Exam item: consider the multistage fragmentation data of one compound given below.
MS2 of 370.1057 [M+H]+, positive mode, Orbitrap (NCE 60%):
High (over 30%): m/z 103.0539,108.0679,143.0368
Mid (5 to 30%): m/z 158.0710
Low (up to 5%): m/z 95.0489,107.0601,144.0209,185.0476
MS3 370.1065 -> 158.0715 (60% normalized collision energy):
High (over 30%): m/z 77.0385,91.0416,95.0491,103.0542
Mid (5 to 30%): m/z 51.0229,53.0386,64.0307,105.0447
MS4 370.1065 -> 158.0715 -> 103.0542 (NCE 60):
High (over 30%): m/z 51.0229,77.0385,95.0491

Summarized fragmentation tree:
C18H17ClN5O2+ -(C9H9ClN2O2)-> C9H8N3+ -(CHN3)-> C8H7+
formula	C18H16ClN5O2
smiles	CC(=O)Nc1cc(NC(=O)Cc2cnn(-c3ccccc3)n2)ccc1Cl
